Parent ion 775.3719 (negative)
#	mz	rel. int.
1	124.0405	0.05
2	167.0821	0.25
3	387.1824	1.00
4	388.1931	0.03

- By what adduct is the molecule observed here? [2M-H]-
- Neutral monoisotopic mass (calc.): 388.1911
- Which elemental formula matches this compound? C20H25FN4O3
- Report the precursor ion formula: C40H49F2N8O6-
- Identify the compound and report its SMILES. CC12CN(C(=O)NC3CCN(c4ccc(F)cc4)CC3)CC1(C)C(=O)NC2=O
- Instrument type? Bruker timsTOF Pro 2
- Which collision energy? 60 eV
